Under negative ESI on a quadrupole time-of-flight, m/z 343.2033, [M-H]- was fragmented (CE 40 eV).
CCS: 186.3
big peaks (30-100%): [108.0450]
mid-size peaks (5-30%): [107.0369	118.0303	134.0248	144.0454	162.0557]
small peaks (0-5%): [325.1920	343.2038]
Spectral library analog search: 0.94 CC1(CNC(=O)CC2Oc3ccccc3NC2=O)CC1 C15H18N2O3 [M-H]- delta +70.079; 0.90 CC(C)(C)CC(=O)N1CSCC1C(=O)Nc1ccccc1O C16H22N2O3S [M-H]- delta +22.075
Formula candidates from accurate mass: C13H28N8OS (-0.3 ppm), C20H28N2O3 (+1.7 ppm), C18H25FN6 (-5.5 ppm), C20H31ClF2 (+6.8 ppm); 27 CHNOPSFCl formulas within 10 ppm
State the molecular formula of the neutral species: C20H28N2O3
Fragment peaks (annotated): 325.1920 C20H25N2O2-, 162.0557 C9H8NO2-, 144.0454 C9H6NO-, 134.0248 C7H4NO2-, 118.0303 C7H4NO-, 108.0450 C6H6NO-, 107.0369 C6H5NO-
Give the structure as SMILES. CC(C)(C)C1CCCCC1NC(=O)CC1Oc2ccccc2NC1=O
Chemical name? N-(2-tert-butylcyclohexyl)-2-(3-oxo-3,4-dihydro-2H-1,4-benzoxazin-2-yl)acetamide
